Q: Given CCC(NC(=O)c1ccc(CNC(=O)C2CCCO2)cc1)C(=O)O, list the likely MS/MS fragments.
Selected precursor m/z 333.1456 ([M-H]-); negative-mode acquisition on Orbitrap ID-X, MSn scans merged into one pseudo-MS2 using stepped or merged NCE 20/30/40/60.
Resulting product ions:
41.0030 3 C2HO-
41.9982 10 CNO-
43.0186 10 C2H3O-
67.0186 2 C4H3O-
72.0087 3 C2H2NO2-
84.0451 19 C4H6NO-
99.0448 7 C5H7O2-
114.0555 61 C5H8NO2-
130.0867 8 C6H12NO2-
160.0756 2 C10H10NO-
162.0554 4 C9H8NO2-
174.0916 24 C11H12NO-
186.0916 3 C12H12NO-
204.1018 100 C12H14NO2-
289.1541 86 C16H21N2O3-
333.1434 44 C17H21N2O5-
